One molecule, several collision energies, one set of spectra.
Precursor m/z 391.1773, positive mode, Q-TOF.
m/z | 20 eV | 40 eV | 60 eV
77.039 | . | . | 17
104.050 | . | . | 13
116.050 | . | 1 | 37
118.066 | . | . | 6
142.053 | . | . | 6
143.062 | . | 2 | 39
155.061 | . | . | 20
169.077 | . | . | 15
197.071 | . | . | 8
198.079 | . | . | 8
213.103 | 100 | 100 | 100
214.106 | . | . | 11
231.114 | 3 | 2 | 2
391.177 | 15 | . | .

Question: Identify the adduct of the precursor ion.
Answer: [M+H]+
Question: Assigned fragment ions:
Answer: 213.103 C13H13N2O+; 169.077 C11H9N2+; 155.061 C10H7N2+; 143.062 C9H7N2+; 116.050 C8H6N+; 104.050 C7H6N+; 77.039 C6H5+
Question: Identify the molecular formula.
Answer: C22H22N4O3
Question: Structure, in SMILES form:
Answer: CC1Oc2ccc(NC(=O)c3cc(C(C)C)n(-c4ccccc4)n3)cc2NC1=O
